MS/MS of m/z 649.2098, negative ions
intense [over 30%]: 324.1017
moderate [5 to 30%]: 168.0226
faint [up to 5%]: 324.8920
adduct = [2M-H]-
formula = C16H20ClNO4
fragments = 324.1017 C16H19ClNO4-, 168.0226 C8H7ClNO-
smiles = Cc1cc(C(=O)NCC(C(=O)O)C2CCOCC2)ccc1Cl
name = 3-[(4-chloro-3-methylphenyl)formamido]-2-(oxan-4-yl)propanoic acid
instrument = Bruker timsTOF Pro 2
collision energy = 20/40/60 eV combined
ccs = 242.3
